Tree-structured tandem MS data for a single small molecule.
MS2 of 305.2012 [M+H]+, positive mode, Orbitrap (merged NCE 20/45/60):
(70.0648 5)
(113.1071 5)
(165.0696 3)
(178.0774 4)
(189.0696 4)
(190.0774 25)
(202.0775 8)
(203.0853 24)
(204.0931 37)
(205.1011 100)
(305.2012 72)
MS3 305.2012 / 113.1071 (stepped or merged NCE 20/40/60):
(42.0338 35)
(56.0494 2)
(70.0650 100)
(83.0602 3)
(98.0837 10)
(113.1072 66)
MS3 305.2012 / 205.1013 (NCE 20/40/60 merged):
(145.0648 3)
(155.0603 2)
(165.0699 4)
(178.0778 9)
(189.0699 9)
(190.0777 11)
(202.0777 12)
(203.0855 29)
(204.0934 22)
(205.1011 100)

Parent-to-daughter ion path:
C21H25N2+, minus C15H12 gives C6H13N2+
C21H25N2+, minus C5H12N2 gives C16H13+
Formula: C21H24N2
Smiles: CN1CCN(CC2c3ccccc3C=Cc3ccccc32)CC1
